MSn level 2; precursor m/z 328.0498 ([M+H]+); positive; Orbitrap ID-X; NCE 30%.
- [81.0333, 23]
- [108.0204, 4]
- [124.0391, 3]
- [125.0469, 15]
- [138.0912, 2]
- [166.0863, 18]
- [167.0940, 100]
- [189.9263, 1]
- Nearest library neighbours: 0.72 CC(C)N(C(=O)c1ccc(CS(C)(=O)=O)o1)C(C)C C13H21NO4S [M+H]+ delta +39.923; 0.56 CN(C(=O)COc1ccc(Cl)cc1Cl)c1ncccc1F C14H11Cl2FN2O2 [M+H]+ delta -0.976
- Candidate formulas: C15H15Cl2NO3 (-1.1 ppm), C9H12F3N5OS2 (-3.1 ppm), C13H13NO7S (+3.8 ppm); 41 CHNOPSFCl formulas within 5 ppm
- Formula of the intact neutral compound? C15H15Cl2NO3
- Exercise: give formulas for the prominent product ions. 167.0940 C9H13NO2+; 166.0863 C9H12NO2+; 81.0333 C5H5O+
- Predicted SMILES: CC(C)NC(=O)c1ccc(COc2cc(Cl)ccc2Cl)o1
- What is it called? 5-[(2,5-dichlorophenoxy)methyl]-N-isopropyl-2-furamide
